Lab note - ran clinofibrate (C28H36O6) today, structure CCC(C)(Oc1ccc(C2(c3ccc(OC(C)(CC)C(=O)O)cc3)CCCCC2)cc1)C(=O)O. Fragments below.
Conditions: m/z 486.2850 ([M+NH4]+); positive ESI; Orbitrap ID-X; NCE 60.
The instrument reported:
m/z       Int.      Annotation
55.0540   10        C4H7+
81.0696   6         C6H9+
83.0488   5         C5H7O+
91.0538   2
101.0594  4         C5H9O2+
107.0488  100
133.0645  2         C9H9O+
161.0956  3         C11H13O+
175.1115  16        C12H15O+
225.0908  4         C15H13O2+
